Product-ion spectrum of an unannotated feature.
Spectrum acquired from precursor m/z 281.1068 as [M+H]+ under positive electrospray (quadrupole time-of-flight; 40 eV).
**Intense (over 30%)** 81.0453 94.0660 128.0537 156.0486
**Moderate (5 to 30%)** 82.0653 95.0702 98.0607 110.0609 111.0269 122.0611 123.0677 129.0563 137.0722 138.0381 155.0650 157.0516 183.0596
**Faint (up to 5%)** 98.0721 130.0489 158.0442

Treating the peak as [M+H]+ leaves a neutral of 281.1068 - 1.0073 = 280.0995 Da.
Neutral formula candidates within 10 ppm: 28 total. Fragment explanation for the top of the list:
C12H16N4O2S +0.5 ppm, 96%
C7H17ClN8S +3.5 ppm, 87%
C9H17FN4O3S -3.6 ppm, 96%
C9H14F2N4O4 +4.3 ppm, 77%
C10H21N2O3PS -5.5 ppm, 92%
Equal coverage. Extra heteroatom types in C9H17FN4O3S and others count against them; C12H16N4O2S stands (+0.5 ppm, RDBE 7).
Candidate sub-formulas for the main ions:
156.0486 C7H10NOS+, loss of C5H7N3O
128.0537 C6H10NS+, loss of C6H7N3O2
122.0611 C7H8NO+, loss of C5H9N3OS
94.0660 C6H8N+, loss of C6H9N3O2S
81.0453 C4H5N2+, loss of C8H12N2O2S
ID: CC12CCC(=O)N1C(C(=O)NCc1cc[nH]n1)CS2  FORMULA: C12H16N4O2S
